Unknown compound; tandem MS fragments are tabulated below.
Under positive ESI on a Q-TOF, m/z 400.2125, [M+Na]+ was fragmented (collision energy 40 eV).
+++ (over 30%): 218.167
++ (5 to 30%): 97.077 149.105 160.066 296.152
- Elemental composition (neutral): C22H27N5O
- What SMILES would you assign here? o1nc(-c2ccc(C)cc2)nc1C(C)N1CCN(Cc2ncccc2C)CC1
